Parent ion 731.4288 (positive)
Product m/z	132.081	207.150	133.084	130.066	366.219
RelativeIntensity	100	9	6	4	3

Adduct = [2M+H]+
Formula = C22H27N3O2
Smiles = O=C(Nc1ccc(C)c(NC(=O)C(C)(C)C)c1)C1Cc2ccccc2CN1
Name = N-[3-(2,2-dimethylpropanamido)-4-methylphenyl]-1,2,3,4-tetrahydroisoquinoline-3-carboxamide
Instrument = Bruker timsTOF Pro 2
Collision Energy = 60 eV
Ccs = 266.7
